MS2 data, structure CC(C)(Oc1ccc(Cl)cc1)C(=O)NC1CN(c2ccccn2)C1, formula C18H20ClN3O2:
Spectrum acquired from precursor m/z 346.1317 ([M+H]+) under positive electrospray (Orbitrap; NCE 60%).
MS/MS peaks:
133.0765;1.00  138.9942;0.69  131.0608;0.32  132.0687;0.18  107.0607;0.14  176.0827;0.14  148.0874;0.14  119.0607;0.08  218.1301;0.05  149.0952;0.03  125.0838;0.03  121.0763;0.03  110.0603;0.03  95.0605;0.03  94.0527;0.03
